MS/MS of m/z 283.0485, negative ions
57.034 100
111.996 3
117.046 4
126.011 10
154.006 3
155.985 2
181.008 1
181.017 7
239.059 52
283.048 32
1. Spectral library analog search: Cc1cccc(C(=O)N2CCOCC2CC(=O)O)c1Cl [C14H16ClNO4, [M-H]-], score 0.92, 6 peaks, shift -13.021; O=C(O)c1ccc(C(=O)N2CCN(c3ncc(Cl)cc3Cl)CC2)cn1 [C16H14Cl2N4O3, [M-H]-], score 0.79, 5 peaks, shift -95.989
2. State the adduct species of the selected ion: [M-H]-
3. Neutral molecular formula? C12H13ClN2O4
4. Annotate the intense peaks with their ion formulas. 239.059 C11H12ClN2O2-, 181.017 C8H6ClN2O-, 154.006 C7H5ClNO-, 117.046 C7H5N2-, 57.034 C3H5O-
5. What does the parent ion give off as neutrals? CO2 (carbon dioxide) to 239.059
6. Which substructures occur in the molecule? carboxylic acid; amide; pyridine; morpholine; aryl chloride
7. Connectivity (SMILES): O=C(O)CC1COCCN1C(=O)c1ccc(Cl)cn1
8. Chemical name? 2-[4-(5-chloropyridine-2-carbonyl)morpholin-3-yl]acetic acid
9. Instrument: Orbitrap ID-X, MSn scans merged into one pseudo-MS2
10. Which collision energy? NCE 20/30/40/60 merged
